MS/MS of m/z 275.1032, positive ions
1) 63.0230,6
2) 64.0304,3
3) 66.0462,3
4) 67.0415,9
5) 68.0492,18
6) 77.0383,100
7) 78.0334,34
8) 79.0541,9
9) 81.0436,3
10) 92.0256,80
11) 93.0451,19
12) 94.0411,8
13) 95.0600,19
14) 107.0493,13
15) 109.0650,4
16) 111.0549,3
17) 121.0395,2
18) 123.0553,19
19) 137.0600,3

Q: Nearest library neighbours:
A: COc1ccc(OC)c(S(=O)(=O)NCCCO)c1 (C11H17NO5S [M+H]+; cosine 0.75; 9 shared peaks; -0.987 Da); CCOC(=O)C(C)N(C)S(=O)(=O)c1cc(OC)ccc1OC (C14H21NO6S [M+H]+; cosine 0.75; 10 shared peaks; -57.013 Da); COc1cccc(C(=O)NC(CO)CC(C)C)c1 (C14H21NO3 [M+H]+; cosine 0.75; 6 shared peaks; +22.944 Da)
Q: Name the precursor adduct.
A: [M+H]+
Q: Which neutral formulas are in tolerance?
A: C7H20ClN4O3P (-0.8 ppm), C14H14N2O4 (+2.1 ppm), C10H21F2O2PS (-3.2 ppm); 33 CHNOPSFCl formulas within 10 ppm
Q: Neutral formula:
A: C14H14N2O4
Q: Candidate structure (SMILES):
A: COc1cccc(OCC(=O)Nc2cccnc2O)c1
Q: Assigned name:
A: N-(2-hydroxypyridin-3-yl)-2-(3-methoxyphenoxy)acetamide
Q: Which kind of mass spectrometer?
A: Bruker timsTOF Pro 2
Q: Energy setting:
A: 60 eV
Q: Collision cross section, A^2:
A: 165.4
